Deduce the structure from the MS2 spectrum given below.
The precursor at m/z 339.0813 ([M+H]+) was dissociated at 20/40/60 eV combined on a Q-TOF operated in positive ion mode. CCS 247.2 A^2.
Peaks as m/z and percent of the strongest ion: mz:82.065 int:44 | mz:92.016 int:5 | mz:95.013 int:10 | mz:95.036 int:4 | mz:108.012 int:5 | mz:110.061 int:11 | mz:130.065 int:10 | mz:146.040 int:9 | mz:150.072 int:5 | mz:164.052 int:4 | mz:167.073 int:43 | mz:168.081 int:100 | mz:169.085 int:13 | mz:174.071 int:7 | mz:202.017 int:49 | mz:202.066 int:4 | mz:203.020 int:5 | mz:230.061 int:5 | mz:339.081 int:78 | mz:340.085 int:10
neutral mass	338.0737
formula	C15H15FN2O4S
rdbe	9
name	4-(6-fluoro-2,3-dihydro-1H-indole-1-carbonyl)-N,N-dimethylfuran-2-sulfonamide
smiles	CN(C)S(=O)(=O)c1cc(C(=O)N2CCc3ccc(F)cc32)co1
